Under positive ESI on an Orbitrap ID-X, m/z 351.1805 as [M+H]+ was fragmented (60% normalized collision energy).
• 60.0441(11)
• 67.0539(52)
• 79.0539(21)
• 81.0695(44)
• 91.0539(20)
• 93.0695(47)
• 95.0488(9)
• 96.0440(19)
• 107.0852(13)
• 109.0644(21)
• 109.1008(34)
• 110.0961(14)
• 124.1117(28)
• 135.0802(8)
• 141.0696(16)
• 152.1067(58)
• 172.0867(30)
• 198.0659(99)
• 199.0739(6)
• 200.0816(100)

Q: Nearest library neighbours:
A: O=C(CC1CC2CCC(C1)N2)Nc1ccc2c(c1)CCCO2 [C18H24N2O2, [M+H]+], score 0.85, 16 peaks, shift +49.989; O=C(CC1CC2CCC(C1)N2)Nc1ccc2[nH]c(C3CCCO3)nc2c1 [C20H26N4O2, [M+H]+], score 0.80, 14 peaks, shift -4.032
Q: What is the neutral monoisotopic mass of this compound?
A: 350.1743
Q: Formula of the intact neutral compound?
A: C20H22N4O2
Q: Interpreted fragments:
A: 200.0816 C11H10N3O+, 198.0659 C11H8N3O+, 172.0867 C10H10N3+, 152.1067 C9H14NO+, 109.1008 C8H13+, 93.0695 C7H9+, 81.0695 C6H9+, 67.0539 C5H7+
Q: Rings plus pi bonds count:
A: 12
Q: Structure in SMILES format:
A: O=C(CC1CC2CCC(C1)N2)Nc1ccc2nc(-c3ccco3)[nH]c2c1
